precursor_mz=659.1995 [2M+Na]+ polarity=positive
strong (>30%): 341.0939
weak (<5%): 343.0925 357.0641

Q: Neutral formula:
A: C16H18N2O3S
Q: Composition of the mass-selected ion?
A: C32H36N4NaO6S2+
Q: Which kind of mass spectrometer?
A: Bruker timsTOF Pro 2
Q: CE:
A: stepped 20/40/60 eV
Q: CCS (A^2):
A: 231.1
